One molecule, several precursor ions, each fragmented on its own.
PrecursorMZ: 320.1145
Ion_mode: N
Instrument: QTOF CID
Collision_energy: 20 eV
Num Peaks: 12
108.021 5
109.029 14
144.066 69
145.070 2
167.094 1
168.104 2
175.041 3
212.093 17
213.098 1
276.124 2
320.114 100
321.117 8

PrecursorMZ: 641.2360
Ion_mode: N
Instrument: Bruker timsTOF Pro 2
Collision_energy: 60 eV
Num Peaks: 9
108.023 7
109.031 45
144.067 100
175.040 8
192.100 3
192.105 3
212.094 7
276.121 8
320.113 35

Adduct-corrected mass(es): 321.1218 from 320.1145 as [M-H]-, 321.1216 from 641.2360 as [2M-H]-.
1. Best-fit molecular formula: C16H19NO6
2. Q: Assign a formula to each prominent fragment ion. from the [M-H]- precursor, 212.093 C10H14NO4-, 144.066 C6H10NO3-, 109.029 C6H5O2-, 108.021 C6H4O2-
3. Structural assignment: OC(=O)C1(NC(=O)C2Oc3ccccc3OC2C)CCOCC1
